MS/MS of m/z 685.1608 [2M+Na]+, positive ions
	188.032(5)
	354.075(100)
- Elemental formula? C17H14FNO5
- Which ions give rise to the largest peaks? 188.032 C8H7NNaO3+
- Ring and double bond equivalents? 11
- SMILES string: O1COc2c1cccc2C(=O)NC(CC(=O)O)c1ccc(F)cc1
- Name: 3-[(1,3-dioxaindan-4-yl)formamido]-3-(4-fluorophenyl)propanoic acid
- Instrument: Bruker timsTOF Pro 2
- Which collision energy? 40 eV
- CCS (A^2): 256.3
